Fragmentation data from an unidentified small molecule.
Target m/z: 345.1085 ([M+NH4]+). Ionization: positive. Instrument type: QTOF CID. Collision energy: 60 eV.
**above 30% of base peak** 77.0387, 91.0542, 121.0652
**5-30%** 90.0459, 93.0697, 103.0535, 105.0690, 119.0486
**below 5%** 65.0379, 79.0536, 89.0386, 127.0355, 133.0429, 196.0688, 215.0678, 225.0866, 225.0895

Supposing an [M+NH4]+ ion, M works out to 345.1085 - 18.0338 = 327.0747 Da.
formula_candidates=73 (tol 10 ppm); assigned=C15H15F2NO3S; error=+1.8 ppm; rdbe=8
Annotated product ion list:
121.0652 C8H9O+, loss of C7H10F2N2O2S
103.0535 C8H7+, loss of C7H12F2N2O3S
93.0697 C7H9+, loss of C8H10F2N2O3S
91.0542 C7H7+, loss of C8H12F2N2O3S; benzyl/tropylium
77.0387 C6H5+, loss of C9H14F2N2O3S; phenyl
Which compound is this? 2,5-difluoro-N-{[3-(hydroxymethyl)phenyl]methyl}-4-methylbenzene-1-sulfonamide, C15H15F2NO3S, SMILES Cc1cc(F)c(S(=O)(=O)NCc2cccc(CO)c2)cc1F.
